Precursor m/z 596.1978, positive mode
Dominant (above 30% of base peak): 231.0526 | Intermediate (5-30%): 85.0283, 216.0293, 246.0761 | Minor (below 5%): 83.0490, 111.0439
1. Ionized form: [M+H]+
2. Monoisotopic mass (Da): 595.1901
3. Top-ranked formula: C27H33NO14
4. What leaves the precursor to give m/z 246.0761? C14H22O10
5. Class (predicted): Organooxygen compounds / Carbohydrates and carbohydrate conjugates
6. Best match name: Haplosidine
7. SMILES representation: C1(C)OC(Oc2ccc3c(OC)c4ccoc4nc3c2OC)C(OC(C)=O)C(OC2OC(CO)C(O)C(O)C2O)C1O
8. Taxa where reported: Haplophyllum acutifolium
9. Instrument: Orbitrap ID-X
10. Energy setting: NCE 60%
